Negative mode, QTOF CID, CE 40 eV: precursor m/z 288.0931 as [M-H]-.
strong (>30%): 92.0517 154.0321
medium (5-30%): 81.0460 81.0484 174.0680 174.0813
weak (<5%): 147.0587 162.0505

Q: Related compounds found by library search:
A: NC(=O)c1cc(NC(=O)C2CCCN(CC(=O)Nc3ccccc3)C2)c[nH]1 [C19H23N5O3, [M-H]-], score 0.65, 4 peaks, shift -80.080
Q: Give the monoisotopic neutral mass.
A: 289.0997
Q: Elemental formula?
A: C13H15N5OS
Q: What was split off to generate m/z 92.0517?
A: C7H8N4OS
Q: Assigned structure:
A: C=CCn1c(N)nnc1SCC(=O)Nc1ccccc1
